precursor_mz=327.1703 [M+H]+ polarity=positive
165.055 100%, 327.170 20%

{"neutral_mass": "326.1630", "formula": "C19H22N2O3", "smiles": "COc1cc(OC)cc(C(=O)N2CCC(Nc3ccccc3)C2)c1", "instrument": "Orbitrap ID-X", "collision_energy": "NCE 20%"}
